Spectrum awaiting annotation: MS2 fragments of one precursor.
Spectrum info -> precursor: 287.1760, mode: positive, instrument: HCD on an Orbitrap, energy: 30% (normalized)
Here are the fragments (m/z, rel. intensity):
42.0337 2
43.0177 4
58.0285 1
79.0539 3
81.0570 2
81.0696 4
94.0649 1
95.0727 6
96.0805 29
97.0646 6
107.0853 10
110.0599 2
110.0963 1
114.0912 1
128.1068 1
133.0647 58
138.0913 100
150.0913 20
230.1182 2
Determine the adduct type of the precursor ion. [M+H]+. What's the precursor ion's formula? C17H23N2O2+. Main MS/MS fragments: 150.0913 C9H12NO+, 138.0913 C8H12NO+, 133.0647 C9H9O+, 107.0853 C8H11+, 96.0805 C6H10N+, 95.0727 C6H9N+. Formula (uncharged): C17H22N2O2. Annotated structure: CCC(NC(=O)c1ccc(C)cc1C)c1c(C)noc1C.
